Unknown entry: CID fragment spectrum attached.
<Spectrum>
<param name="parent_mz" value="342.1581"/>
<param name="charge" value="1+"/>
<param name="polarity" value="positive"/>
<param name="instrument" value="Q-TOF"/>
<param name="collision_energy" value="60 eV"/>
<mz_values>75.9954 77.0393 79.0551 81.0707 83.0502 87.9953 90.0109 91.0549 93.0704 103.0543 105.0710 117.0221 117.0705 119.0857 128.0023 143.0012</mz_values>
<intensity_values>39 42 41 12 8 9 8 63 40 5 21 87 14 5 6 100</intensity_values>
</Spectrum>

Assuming [M+H]+, what neutral mass results? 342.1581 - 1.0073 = 341.1508 Da.
45 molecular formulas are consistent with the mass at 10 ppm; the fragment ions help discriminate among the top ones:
C16H24ClN3O3 +0.6 ppm, 100%
C15H24N3O4P +1.1 ppm, 100%
C14H20FN5O4 +2.6 ppm, 100%
In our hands C16H24ClN3O3 and C15H24N3O4P covered the product ions equally; we went with C16H24ClN3O3 (+0.6 ppm, RDBE 6).
So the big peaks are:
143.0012 C5H4ClN2O+, loss of C11H21NO2
117.0221 C4H6ClN2+, loss of C12H19NO3
105.0710 C8H9+, loss of C8H16ClN3O3
93.0704 C7H9+, loss of C9H16ClN3O3
91.0549 C7H7+, loss of C9H18ClN3O3
79.0551 C6H7+, loss of C10H18ClN3O3
77.0393 C6H5+, loss of C10H20ClN3O3
The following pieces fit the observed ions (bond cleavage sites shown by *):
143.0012 *C(=O)c1c(Cl)cnn1C
117.0221 *c1c(Cl)cnn1C
Identity: 4-chloro-N-{[1-(hydroxymethyl)cyclobutyl](oxan-4-yl)methyl}-1-methyl-1H-pyrazole-5-carboxamide, C16H24ClN3O3, structure Cn1ncc(Cl)c1C(=O)NC(C1CCOCC1)C1(CO)CCC1.
